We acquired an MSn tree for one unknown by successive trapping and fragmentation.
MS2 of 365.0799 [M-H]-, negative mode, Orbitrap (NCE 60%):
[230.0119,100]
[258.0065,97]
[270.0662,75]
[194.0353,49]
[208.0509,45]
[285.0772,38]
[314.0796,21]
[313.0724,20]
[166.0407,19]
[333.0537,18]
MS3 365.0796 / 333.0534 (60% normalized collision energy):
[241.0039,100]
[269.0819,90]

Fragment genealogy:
C19H14ClN4O2-, minus CH4O gives C18H10ClN4O-
{"formula": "C19H15ClN4O2", "class": "Pyridoindoles", "smiles": "COc1c(Cl)cc2c([nH]c3cnccc32)c1NC(=O)c1cccnc1C"}
